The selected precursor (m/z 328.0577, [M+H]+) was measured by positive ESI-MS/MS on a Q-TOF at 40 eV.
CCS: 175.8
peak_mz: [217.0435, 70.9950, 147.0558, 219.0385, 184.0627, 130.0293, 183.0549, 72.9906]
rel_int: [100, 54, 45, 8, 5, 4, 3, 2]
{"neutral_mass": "327.0500", "candidate_formulas": "C16H13N3OS2 (+1.3 ppm), C9H11F2N3O8 (-3.0 ppm), C16H7F6N (+6.6 ppm); 88 CHNOPSFCl formulas within 10 ppm", "formula": "C16H13N3OS2", "groups": "amide, thioether, benzene ring, pyridine, thiazole", "smiles": "c1(SCc2csc(-c3ccc(C(N)=O)cc3)n2)ccccn1"}
